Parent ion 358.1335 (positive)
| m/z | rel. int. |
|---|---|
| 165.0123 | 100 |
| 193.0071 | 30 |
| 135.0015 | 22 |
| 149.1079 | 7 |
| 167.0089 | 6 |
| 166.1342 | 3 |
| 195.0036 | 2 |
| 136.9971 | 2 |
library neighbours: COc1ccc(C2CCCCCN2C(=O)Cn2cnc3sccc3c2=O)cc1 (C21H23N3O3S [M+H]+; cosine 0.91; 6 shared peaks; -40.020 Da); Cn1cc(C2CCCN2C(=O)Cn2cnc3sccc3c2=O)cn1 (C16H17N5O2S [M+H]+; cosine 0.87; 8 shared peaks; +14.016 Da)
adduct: [M+H]+
formula: C17H19N5O2S
fragments: 193.0071 C8H5N2O2S+; 165.0123 C7H5N2OS+; 149.1079 C9H13N2+; 135.0015 C6H3N2S+
smiles: n1(CC(=O)N2CCCC2c2c(C)n[nH]c2C)cnc2sccc2c1=O
instrument: Bruker timsTOF Pro 2
collision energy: 40 eV
ccs: 171.9
